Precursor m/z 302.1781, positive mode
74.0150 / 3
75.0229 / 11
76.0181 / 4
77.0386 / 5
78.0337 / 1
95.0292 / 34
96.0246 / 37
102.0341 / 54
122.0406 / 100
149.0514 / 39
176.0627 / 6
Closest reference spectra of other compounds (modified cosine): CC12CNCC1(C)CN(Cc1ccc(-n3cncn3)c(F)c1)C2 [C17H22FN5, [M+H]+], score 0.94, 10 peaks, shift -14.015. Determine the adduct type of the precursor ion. [M+H]+. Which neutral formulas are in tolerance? C16H20FN5 (+1.8 ppm), C13H24FN5S (-9.4 ppm), C9H25FN5O3P (+9.7 ppm); 15 CHNOPSFCl formulas within 10 ppm. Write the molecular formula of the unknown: C16H20FN5. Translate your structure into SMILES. Fc1cc(CN2CCC3CCC(C2)N3)ccc1-n1cncn1. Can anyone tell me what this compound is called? 3-{[3-fluoro-4-(1H-1,2,4-triazol-1-yl)phenyl]methyl}-3,9-diazabicyclo[4.2.1]nonane. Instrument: Bruker timsTOF Pro 2. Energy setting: 60 eV. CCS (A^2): 173.9.
